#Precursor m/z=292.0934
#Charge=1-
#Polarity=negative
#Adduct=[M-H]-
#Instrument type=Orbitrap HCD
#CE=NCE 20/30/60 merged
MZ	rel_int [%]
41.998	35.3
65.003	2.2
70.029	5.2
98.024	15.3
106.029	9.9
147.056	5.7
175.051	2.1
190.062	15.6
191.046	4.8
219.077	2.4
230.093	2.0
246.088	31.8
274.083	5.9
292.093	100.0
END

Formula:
C13H15N3O5
Rings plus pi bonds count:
8
Proposed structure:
Cc1cc(C(=O)NCC(C)(O)C(=O)O)c2c(C)noc2n1
